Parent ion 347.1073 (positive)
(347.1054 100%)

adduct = [M+H]+
neutral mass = 346.1001
formula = C18H14N6S
instrument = Orbitrap ID-X
collision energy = 20% (normalized)
